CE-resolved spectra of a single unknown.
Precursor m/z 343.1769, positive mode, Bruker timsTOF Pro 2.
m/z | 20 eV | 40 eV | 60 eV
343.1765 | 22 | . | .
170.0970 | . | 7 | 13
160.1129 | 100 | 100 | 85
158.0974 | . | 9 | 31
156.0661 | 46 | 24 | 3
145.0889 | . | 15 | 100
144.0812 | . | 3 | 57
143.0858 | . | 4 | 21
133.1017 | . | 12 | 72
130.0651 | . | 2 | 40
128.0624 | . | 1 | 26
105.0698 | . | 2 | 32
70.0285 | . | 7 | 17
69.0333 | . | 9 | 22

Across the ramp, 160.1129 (C11H14N+) is the base peak at the low end and 145.0889 (C10H11N+) at the high end.
ADDUCT: [M+H]+
FRAGMENTS: 170.0970 C12H12N+, 160.1129 C11H14N+, 158.0974 C11H12N+, 145.0889 C10H11N+, 144.0812 C10H10N+, 143.0858 C11H11+, 133.1017 C10H13+, 130.0651 C9H8N+
FORMULA: C18H22N4O3
SMILES: Cc1cc(C)c2c(c1)CN(C(=O)c1cn(C3COCC3O)nn1)CC2
